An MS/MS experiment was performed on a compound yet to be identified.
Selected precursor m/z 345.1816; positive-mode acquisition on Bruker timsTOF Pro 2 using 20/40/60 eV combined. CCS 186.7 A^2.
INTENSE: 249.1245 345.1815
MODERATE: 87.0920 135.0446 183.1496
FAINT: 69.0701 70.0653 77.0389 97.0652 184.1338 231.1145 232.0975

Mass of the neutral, [M+H]+ basis: 345.1816 - 1.0073 = 344.1743 Da
53 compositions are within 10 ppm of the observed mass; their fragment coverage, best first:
C12H24N8O2S +0.1 ppm, 100%
C19H24N2O4 +2.1 ppm, 100%
C14H25ClN6O2 +4.6 ppm, 100%
C17H21FN6O -5.1 ppm, 100%
Parsimony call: C19H24N2O4 (+2.1 ppm, RDBE 9) beats C12H24N8O2S, which covers the fragments equally but needs more heteroatom kinds.
What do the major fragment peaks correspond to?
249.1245 C13H17N2O3+, loss of C6H8O
183.1496 C10H19N2O+, loss of C9H6O3
135.0446 C8H7O2+, loss of C11H18N2O2; methylenedioxybenzyl or methoxybenzoyl
87.0920 C4H11N2+, loss of C15H14O4
70.0653 C4H8N+, loss of C15H17NO4; pyrrolinium (proline/pyrrolidine immonium)
Likely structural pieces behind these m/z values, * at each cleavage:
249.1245 *N1CCC(NC(=O)Cc2ccc3c(c2)OCO3)C1
183.1496 *NC1CCN(C(=O)C2CCCC2)C1
135.0446 *Cc1ccc2c(c1)OCO2
87.0920 *NC1CCN(*)C1
In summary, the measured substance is O=C(Cc1ccc2c(c1)OCO2)NC1CCN(C(=O)C2CCCC2)C1, of composition C19H24N2O4.
